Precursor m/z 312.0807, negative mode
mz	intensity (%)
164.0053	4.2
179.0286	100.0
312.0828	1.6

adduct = [M-H]-
formula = C16H15N3O2S
fragments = 179.0286 C8H7N2OS-, 164.0053 C7H4N2OS-
rdbe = 11
smiles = COc1ccc2nc(NC(=O)Nc3cccc(C)c3)sc2c1
instrument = Orbitrap ID-X
collision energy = NCE 20%
